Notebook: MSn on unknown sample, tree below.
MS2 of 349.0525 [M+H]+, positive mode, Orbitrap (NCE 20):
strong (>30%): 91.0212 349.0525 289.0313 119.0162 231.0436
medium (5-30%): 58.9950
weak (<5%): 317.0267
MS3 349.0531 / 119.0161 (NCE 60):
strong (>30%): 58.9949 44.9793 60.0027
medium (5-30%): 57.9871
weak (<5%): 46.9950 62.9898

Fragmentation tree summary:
C15H14ClN4O2S+, minus C11H7ClN4 gives C4H7O2S+
{"formula": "C15H13ClN4O2S", "smiles": "COC(=O)C(C)Sc1ccc2nnc(-c3ccc(Cl)cc3)n2n1"}
